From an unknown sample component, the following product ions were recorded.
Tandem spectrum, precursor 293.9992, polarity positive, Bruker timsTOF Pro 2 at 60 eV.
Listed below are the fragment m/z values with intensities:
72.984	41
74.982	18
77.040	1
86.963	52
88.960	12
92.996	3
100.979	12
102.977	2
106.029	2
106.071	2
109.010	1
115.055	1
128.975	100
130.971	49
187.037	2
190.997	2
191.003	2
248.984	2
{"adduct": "[M+H-CH3OH]+", "formula": "C14H12ClNO4S", "rdbe": "9", "smiles": "COC(=O)c1c(NC(=O)c2ccoc2Cl)sc2c1CCC2"}
